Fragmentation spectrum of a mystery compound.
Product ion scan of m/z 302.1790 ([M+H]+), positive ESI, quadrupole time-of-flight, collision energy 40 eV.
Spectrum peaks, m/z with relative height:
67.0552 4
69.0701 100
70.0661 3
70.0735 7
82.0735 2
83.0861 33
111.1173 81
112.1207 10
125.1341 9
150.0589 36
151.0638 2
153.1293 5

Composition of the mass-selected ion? C15H28NO3S+. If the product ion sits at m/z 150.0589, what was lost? C10H16O. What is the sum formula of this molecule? C15H27NO3S. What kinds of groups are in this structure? amide, sulfone. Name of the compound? 4-[2-(2,2-dimethylcyclohexyl)acetyl]-2-methyl-1lambda6-thiomorpholine-1,1-dione. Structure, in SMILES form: C1C(C)S(=O)(=O)CCN1C(=O)CC1CCCCC1(C)C.
